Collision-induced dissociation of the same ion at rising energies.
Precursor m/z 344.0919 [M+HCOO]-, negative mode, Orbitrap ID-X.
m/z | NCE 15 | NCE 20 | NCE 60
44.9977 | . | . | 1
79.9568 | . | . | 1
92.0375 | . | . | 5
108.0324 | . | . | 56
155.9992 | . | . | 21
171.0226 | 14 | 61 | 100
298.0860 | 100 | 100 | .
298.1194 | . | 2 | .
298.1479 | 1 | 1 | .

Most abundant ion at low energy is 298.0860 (C12H16N3O4S-); at high energy it is 171.0226 (C6H7N2O2S-).
- Main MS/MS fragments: 298.0860 C12H16N3O4S-; 171.0226 C6H7N2O2S-; 155.9992 C5H4N2O2S-; 108.0324 C5H4N2O-
- MolecularFormula: C12H17N3O4S
- Tentative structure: O=S(C)(=O)c1ccc(NC(=O)NC2CCOCC2)cn1
- Record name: 3-(6-methanesulfonylpyridin-3-yl)-1-(oxan-4-yl)urea
